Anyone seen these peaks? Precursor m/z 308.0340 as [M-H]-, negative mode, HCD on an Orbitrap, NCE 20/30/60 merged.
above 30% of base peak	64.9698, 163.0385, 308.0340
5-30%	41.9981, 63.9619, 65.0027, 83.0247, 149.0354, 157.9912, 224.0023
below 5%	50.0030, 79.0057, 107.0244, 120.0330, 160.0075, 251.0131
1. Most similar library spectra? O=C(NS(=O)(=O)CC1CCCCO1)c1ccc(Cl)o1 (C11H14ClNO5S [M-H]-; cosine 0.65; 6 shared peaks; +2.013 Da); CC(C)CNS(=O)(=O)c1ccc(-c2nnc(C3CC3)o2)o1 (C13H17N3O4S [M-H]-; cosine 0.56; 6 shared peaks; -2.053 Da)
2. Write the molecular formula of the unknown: C12H11N3O5S
3. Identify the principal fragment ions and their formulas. 224.0023 C9H6NO4S-; 157.9912 C5H4NO3S-; 149.0354 C7H5N2O2-; 107.0244 C5H3N2O-; 83.0247 C3H3N2O-; 65.0027 C4HO-; 64.9698 HO2S-; 63.9619 O2S-
4. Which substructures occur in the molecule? sulfonamide, furan
5. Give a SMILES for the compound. Cc1nnc(-c2ccc(S(=O)(=O)NCc3ccco3)o2)o1
6. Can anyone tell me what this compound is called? N-[(FURAN-2-YL)METHYL]-5-(5-METHYL-1,3,4-OXADIAZOL-2-YL)FURAN-2-SULFONAMIDE
